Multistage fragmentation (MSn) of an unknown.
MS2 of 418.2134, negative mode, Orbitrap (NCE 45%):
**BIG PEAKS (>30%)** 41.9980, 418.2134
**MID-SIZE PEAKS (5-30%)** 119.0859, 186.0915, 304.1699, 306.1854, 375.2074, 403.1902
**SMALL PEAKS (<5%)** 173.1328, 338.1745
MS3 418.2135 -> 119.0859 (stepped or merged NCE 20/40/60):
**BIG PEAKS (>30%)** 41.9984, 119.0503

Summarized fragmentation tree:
C25H28N3O3- -(C16H17N3O3)-> C9H11-
ADDUCT: [M-H]-
FORMULA: C25H29N3O3
SMILES: Cc1ccc(CC2CCN(C(=O)c3ccc(C4(C)NC(=O)NC4=O)cc3)CC2)cc1C
